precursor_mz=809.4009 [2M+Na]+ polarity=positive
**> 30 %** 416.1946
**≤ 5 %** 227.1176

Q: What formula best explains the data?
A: C23H27N3O3
Q: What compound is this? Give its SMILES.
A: NC(=O)C1(c2ccccc2)CCN(C(=O)NCC2CCOc3ccccc32)CC1
Q: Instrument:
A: Bruker timsTOF Pro 2
Q: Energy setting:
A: 20/40/60 eV combined
Q: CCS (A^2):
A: 275.1
